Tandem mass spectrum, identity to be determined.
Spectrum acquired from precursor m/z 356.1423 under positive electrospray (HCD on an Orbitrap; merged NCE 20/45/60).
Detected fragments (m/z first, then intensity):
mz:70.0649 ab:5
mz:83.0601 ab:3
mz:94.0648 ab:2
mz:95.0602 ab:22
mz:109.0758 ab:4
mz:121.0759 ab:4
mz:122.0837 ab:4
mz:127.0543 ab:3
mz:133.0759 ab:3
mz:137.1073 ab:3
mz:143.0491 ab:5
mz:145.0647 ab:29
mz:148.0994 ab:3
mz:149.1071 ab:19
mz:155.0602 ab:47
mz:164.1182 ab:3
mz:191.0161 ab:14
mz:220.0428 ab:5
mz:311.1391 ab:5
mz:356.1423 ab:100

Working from [M+H]+: M = 356.1423 - 1.0073 = 355.1350 Da.
A 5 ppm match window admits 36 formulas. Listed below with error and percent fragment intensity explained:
C11H17N9O5 -0.7 ppm, 97%
C19H21N3O2S -1.2 ppm, 97%
C16H19F2N3O4 +1.9 ppm, 90%
C12H18FN9OS +3.1 ppm, 90%
C16H22FN3O3S -4.4 ppm, 97%
Fragment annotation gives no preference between C19H21N3O2S and C11H17N9O5; C19H21N3O2S is the formula (-1.2 ppm, RDBE 11).
MS2 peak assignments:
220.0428 C11H10NO2S+, loss of C8H12N2
191.0161 C10H7O2S+, loss of C9H15N3
149.1071 C9H13N2+, loss of C10H9NO2S
148.0994 C9H12N2+, loss of C10H10NO2S
122.0837 C7H10N2+, loss of C12H12NO2S
121.0759 C7H9N2+, loss of C12H13NO2S
109.0758 C6H9N2+, loss of C13H13NO2S
95.0602 C5H7N2+, loss of C14H15NO2S
70.0649 C4H8N+, loss of C15H14N2O2S
Suggested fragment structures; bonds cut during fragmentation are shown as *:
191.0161 *S(=O)(=O)c1cccc2ccccc12
149.1071 *CCCC(C*)c1cnn(C)c1
148.0994 *CCCC(C*)c1cnn(C)c1
95.0602 *C(*)c1cnn(C)c1
Hence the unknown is Cn1cc(C2CCCN(S(=O)(=O)c3cccc4ccccc34)C2)cn1, corresponding to C19H21N3O2S.
